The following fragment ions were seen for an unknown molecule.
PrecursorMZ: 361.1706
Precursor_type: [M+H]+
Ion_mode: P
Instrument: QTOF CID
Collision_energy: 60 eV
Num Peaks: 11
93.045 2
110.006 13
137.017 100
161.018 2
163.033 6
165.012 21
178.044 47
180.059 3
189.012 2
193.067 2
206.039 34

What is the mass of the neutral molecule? 360.1620. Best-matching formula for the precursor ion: C18H25N4O2S+. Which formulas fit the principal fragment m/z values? 206.039 C9H8N3OS+; 178.044 C8H8N3S+; 163.033 C8H7N2S+. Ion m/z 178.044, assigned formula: C8H8N3S+. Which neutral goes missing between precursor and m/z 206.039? C9H17NO. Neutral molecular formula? C18H24N4O2S. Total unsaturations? 9. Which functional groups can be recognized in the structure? amide; aniline nitrogen; piperidine; thiophene; pyrimidine. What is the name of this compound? 6-[3-(cyclopropylmethoxy)piperidine-1-carbonyl]-2,5-dimethylthieno[2,3-d]pyrimidin-4-amine. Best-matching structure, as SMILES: Cc1nc(N)c2c(C)c(C(=O)N3CCCC(OCC4CC4)C3)sc2n1.
